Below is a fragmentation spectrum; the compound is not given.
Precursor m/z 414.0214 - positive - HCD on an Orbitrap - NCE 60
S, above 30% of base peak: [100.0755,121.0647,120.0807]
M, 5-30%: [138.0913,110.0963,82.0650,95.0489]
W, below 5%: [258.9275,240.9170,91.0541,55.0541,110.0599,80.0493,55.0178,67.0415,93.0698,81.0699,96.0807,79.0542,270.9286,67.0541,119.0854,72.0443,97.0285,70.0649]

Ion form [M+H]+; neutral M computed as 414.0214 - 1.0073 = 413.0141.
Allowing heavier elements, C16H17BrClN3O3 fits at -0.1 ppm (RDBE 9).
Fragment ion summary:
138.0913 C8H12NO+, loss of C8H6BrClN2O2
121.0647 C8H9O+, loss of C8H9BrClN3O2
120.0807 C8H10N+, loss of C8H8BrClN2O3
110.0963 C7H12N+, loss of C9H6BrClN2O3
100.0755 C5H10NO+, loss of C11H8BrClN2O2
Fragment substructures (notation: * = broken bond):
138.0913 *CC(=O)CC1NCCCC1*
100.0755 *C1NCCCC1O
To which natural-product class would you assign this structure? Alkaloids; Anthranilic acid alkaloids; Quinazoline alkaloids
What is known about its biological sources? Hydrangea febrifuga
Taken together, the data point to Halofuginone (C16H17BrClN3O3; O=C(CC1NCCCC1O)Cn1cnc2cc(Br)c(Cl)cc2c1=O).
